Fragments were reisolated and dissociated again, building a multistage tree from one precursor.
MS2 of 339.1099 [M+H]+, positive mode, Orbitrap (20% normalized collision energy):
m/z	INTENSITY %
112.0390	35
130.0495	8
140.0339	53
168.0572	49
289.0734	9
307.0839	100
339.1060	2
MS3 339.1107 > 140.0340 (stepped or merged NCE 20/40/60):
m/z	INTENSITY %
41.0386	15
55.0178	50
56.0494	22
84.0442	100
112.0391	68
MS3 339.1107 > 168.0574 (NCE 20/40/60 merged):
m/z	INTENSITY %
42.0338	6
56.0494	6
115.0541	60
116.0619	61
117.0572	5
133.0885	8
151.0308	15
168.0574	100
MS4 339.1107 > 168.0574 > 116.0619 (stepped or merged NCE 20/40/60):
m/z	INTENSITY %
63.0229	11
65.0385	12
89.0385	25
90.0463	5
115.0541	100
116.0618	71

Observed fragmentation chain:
C16H20ClN2O4+ -(C10H14ClNO)-> C6H6NO3+
C16H20ClN2O4+ -(C7H9NO4)-> C9H11ClN+ -(ClH3N)-> C9H8+
formula: C16H19ClN2O4
smiles: COC(C)(CNC(=O)CN1C(=O)CCC1=O)c1cccc(Cl)c1
